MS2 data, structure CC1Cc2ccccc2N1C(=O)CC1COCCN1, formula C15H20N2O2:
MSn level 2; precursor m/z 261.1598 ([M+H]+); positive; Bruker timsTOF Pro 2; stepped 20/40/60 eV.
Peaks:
<mass_to_charge>176.1081 86.0610 134.0974 261.1604 106.0661 132.0819 119.0731 93.0582 118.0660</mass_to_charge>
<ab>100 74 42 40 12 6 3 2 2</ab>
